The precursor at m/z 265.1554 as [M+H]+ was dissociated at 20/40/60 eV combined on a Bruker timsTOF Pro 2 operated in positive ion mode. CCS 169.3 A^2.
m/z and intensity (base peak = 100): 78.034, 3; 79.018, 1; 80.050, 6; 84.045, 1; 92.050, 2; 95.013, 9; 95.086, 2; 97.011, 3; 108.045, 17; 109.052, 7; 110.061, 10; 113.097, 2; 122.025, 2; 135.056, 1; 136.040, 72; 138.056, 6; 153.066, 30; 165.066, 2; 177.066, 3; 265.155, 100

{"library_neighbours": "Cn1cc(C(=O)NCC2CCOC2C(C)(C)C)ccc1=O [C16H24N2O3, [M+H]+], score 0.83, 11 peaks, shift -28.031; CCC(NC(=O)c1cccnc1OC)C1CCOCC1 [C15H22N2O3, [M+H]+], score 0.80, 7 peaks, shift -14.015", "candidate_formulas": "C7H20N8OS (+0.2 ppm), C11H21FN2O4 (-1.6 ppm), C14H20N2O3 (+2.8 ppm), C12H25O4P (-3.5 ppm), C14H20F4 (-7.5 ppm); 13 CHNOPSFCl formulas within 10 ppm", "formula": "C14H20N2O3", "fragments": "153.066 C7H9N2O2+, 138.056 C7H8NO2+, 136.040 C7H6NO2+, 110.061 C6H8NO+, 109.052 C6H7NO+, 108.045 C6H6NO+, 95.013 C5H3O2+, 80.050 C5H6N+", "rdbe": "6", "smiles": "CCC(NC(=O)c1ccc(=O)n(C)c1)C1CCCO1", "name": "1-methyl-6-oxo-N-[1-(oxolan-2-yl)propyl]-1,6-dihydropyridine-3-carboxamide"}
